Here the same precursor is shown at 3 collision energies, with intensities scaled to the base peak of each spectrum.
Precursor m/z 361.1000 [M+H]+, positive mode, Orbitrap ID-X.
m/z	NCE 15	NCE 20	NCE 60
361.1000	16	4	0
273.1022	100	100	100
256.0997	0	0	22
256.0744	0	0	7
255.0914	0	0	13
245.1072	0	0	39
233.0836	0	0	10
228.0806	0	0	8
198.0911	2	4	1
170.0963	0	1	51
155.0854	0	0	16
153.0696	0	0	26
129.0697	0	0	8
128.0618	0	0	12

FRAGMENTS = 273.1022 C18H13N2O+, 256.0997 C18H12N2+, 255.0914 C18H11N2+, 245.1072 C17H13N2+, 170.0963 C12H12N+, 128.0618 C10H8+
FORMULA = C21H16N2O2S
NAME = 5'-methyl-3'-(2-naphthyl)-1,3-dihydrospiro(2H-indole-3,2'-[1,3]-thiazolidine)-2,4'-dione
SMILES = CC1SC2(C(=O)Nc3ccccc32)N(c2ccc3ccccc3c2)C1=O
